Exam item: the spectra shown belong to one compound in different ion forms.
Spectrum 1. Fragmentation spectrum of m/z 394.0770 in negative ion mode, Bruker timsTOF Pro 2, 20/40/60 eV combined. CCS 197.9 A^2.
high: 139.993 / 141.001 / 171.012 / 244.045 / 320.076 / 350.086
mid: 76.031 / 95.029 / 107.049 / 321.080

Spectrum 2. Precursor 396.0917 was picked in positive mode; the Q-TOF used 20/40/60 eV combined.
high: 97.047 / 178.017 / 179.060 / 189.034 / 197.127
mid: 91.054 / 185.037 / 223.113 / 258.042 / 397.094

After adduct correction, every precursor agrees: 395.0843 from 394.0770 as [M-H]-, 395.0844 from 396.0917 as [M+H]+.
formula: C18H18FNO6S
fragments: from the [M-H]- precursor, 320.076 C16H15FNO3S-; 244.045 C10H11FNO3S-; 171.012 C7H7O3S-; 141.001 C6H5O2S-; 139.993 C6H4O2S-
smiles: COc1ccc(S(=O)(=O)N2CCOCC2c2cccc(F)c2)cc1C(=O)O
name: 5-{[3-(3-fluorophenyl)morpholin-4-yl]sulfonyl}-2-methoxybenzoic acid
